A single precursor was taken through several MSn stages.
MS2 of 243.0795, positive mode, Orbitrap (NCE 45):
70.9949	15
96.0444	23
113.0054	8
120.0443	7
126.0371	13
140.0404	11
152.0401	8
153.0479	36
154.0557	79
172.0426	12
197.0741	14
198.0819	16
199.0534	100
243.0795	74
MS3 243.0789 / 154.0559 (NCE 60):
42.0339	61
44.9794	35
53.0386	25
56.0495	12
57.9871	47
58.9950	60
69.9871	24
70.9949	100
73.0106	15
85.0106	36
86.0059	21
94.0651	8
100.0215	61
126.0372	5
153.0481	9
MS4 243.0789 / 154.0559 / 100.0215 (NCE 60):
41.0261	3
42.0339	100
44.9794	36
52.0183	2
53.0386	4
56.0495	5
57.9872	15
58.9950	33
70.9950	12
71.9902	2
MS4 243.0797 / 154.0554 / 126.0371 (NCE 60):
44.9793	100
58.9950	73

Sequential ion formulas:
C10H15N2O3S+, minus C3H5O3 gives C7H10N2S+, minus C3H4N gives C4H6NS+
C10H15N2O3S+, minus C3H5O3 gives C7H10N2S+, minus CH2N gives C6H8NS+
{"adduct": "[M+H]+", "formula": "C10H14N2O3S", "name": "2-[4-methyl-2-(morpholin-4-yl)-1,3-thiazol-5-yl]acetic acid", "smiles": "Cc1nc(N2CCOCC2)sc1CC(=O)O"}
